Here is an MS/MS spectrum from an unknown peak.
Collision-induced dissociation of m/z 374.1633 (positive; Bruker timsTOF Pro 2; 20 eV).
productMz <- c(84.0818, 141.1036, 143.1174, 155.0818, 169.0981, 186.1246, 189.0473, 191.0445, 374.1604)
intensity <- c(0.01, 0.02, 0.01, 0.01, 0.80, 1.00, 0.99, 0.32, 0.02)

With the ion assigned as [M+H]+, the free molecule has mass 374.1633 - 1.0073 = 373.1560.
Mass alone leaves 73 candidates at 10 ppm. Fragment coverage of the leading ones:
C15H21F2N5O4 -0.4 ppm, 100%
C20H24ClN3O2 +0.9 ppm, 100%
C19H24N3O3P +1.3 ppm, 100%
C18H20FN5O3 +2.7 ppm, 100%
C18H23N5O2S -3.3 ppm, 100%
Coverage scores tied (C20H24ClN3O2, C15H21F2N5O4); formula set to C20H24ClN3O2 (+0.9 ppm, RDBE 10).
Product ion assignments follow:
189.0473 C12H10Cl+, loss of C8H15N3O2
186.1246 C8H16N3O2+, loss of C12H9Cl
169.0981 C8H13N2O2+, loss of C12H12ClN
Annotation: CNC(=O)C1CCCN(C(=O)NC(C)c2ccc(Cl)c3ccccc23)C1, C20H24ClN3O2
